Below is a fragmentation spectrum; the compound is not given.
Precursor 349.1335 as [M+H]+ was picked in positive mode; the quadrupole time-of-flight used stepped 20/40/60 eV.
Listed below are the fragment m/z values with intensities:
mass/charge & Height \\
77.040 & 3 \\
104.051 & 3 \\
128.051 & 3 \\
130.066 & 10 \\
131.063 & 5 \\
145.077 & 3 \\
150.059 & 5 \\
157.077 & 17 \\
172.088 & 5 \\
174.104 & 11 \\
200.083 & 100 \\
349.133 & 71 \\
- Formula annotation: C16H20N4O3S
- Write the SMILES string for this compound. c1cccc(-n2cc(NC(=O)NC3(C)CCS(=O)(=O)C3)c(C)n2)c1
